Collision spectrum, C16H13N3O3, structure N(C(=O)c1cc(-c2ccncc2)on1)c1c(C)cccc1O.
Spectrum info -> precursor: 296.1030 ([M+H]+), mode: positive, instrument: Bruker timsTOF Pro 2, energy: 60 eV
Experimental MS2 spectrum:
M/Z: 79.043 119.061 92.050 147.056 80.051 118.053 94.066 120.045 104.050 78.035 105.047 77.039 122.061 129.045 117.045 106.030
INTENSITY: 100 92 54 50 48 29 28 23 19 18 11 10 4 4 3 3
annotation: [C5H5N+] [C7H7N2+] [C6H6N+] [C8H7N2O+] [C5H6N+] [C7H6N2+] [C6H8N+] [C7H6NO+] [C7H6N+] [C5H4N+] - [C6H5+] [C7H8NO+] [C8H5N2+] [C7H5N2+] [C6H4NO+]
CCS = 181.9
